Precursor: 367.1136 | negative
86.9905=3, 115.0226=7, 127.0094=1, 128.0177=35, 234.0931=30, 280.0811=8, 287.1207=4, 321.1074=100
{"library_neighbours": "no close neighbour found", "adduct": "[M+HCOO]-", "candidate_formulas": "C16H19FN2O2S (+0.8 ppm), C15H18N2O6 (-3.4 ppm), C17H20FO3P (+6.2 ppm); 60 CHNOPSFCl formulas within 10 ppm", "formula": "C16H19FN2O2S", "fragments": "321.1074 C16H18FN2O2S-, 128.0177 C5H6NOS-, 115.0226 C5H7OS-, 86.9905 C3H3OS-", "smiles": "Cc1cc(CSC(C)C(=O)NCCc2ccc(F)cc2)on1", "instrument": "Bruker timsTOF Pro 2", "collision_energy": "20 eV", "ccs": "184.4"}
